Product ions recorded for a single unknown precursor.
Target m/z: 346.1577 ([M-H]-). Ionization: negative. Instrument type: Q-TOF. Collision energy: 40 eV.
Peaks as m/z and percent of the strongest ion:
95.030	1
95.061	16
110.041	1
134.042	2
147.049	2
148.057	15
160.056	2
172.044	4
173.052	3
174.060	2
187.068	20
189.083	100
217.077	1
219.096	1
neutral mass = 347.1645
precursor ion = C18H21FN3O3-
fragments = 189.083 C11H10FN2-, 187.068 C11H8FN2-, 173.052 C10H6FN2-, 172.044 C10H5FN2-, 95.061 C5H7N2-
formula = C18H22FN3O3
rdbe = 9
groups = carboxylic acid; amide; benzene ring; pyrazole; aryl fluoride
smiles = Cc1nn(-c2ccc(F)cc2)c(C)c1C(=O)NC(CC(C)C)C(=O)O
